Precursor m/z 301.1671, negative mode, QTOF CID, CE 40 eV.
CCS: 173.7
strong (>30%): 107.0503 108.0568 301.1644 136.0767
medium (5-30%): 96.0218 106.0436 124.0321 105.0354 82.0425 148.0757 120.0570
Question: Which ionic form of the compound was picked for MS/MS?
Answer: [M-H]-
Question: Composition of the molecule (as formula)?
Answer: C16H22N4O2
Question: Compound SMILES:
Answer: COc1ccc(C)cc1CNCC1CCOC1c1ncn[nH]1
